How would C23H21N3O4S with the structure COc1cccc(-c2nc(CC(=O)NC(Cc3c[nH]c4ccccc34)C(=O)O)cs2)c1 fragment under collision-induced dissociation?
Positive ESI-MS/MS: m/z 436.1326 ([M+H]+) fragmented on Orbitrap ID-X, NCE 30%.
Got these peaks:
159.0916  90 / 188.0706  50 / 204.0477  100 / 232.0426  76 / 249.0690  15 / 250.0530  54 / 372.1162  54 / 390.1269  31
